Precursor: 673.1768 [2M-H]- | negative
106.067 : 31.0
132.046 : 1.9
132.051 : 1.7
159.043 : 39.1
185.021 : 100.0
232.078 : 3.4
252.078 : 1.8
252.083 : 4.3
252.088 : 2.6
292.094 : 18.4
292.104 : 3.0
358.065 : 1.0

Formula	C17H14F3NO3
Smiles	c1cc(CC(=O)O)cc(NC(=O)Cc2ccccc2C(F)(F)F)c1
Instrument	Bruker timsTOF Pro 2
Collision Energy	60 eV
Ccs	233.2
